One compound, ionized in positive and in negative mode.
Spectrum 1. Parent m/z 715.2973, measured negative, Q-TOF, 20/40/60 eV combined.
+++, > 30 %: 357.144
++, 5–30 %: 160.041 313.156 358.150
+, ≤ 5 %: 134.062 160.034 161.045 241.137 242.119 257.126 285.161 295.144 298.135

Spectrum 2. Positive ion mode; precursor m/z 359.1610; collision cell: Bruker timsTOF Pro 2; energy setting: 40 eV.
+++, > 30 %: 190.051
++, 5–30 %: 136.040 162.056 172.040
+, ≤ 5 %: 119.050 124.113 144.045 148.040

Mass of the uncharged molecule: 358.1523 from 715.2973 as [2M-H]-; 358.1537 from 359.1610 as [M+H]+.
1. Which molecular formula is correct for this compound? C19H22N2O5
2. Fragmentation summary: from the [M+H]+ precursor, 190.051 C10H8NO3+; 172.040 C10H6NO2+; 162.056 C9H8NO2+; 136.040 C7H6NO2+; 119.050 C8H7O+
3. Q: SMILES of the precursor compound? c12cccc(C(=O)N3C(C(=O)O)CC4CCCCC43)c1OC(C)C(=O)N2
4. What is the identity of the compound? 1-(2-methyl-3-oxo-3,4-dihydro-2H-1,4-benzoxazine-8-carbonyl)-octahydro-1H-indole-2-carboxylic acid
